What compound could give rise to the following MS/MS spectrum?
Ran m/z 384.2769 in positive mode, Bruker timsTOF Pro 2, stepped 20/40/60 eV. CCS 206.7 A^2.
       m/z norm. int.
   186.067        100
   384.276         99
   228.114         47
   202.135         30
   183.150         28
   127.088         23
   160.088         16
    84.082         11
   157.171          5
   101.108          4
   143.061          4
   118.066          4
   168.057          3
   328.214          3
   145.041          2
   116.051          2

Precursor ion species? [M+H]+. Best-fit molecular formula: C22H33N5O. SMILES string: CC(C)n1nc(-c2ccccc2)cc1NC(=O)NC1CCN(C(C)(C)C)CC1.
